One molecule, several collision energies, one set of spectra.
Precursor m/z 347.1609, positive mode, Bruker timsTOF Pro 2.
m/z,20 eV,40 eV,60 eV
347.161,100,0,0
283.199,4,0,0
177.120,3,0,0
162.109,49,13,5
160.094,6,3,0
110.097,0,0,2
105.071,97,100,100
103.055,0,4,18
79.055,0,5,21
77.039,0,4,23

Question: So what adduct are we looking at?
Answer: [M+H]+
Question: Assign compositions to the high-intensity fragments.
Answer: 162.109 C8H14F2N+
Question: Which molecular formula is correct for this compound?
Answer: C16H24F2N2O2S
Question: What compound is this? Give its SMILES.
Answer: C(F)(F)CN1CCC(CNS(=O)(=O)Cc2cccc(C)c2)CC1
Question: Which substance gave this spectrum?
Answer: N-{[1-(2,2-difluoroethyl)piperidin-4-yl]methyl}-1-(3-methylphenyl)methanesulfonamide
